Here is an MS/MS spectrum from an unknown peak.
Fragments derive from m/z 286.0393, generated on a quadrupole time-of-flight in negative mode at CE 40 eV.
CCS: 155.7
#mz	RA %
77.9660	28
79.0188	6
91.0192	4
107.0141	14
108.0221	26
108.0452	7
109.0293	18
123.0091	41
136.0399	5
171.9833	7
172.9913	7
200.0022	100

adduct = [M-H]-
precursor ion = C11H12NO6S-
formula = C11H13NO6S
rdbe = 6
smiles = CC(CC(=O)O)NS(=O)(=O)c1cccc2c1OCO2
name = 3-(1,3-dioxaindane-4-sulfonamido)butanoic acid
